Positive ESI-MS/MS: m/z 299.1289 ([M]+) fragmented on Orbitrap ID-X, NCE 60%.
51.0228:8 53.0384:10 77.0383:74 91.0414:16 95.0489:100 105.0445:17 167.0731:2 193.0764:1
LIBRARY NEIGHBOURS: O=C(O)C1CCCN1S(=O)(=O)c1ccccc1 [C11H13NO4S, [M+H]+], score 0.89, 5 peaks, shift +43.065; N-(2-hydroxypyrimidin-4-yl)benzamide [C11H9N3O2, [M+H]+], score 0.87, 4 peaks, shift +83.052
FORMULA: C19H15N4+
FRAGMENTS: 77.0383 C6H5+
DIAGNOSTIC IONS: 77.0383 = phenyl
NAME: Triphenyltetrazolium
SMILES: c1ccc(-c2nn(-c3ccccc3)[n+](-c3ccccc3)n2)cc1
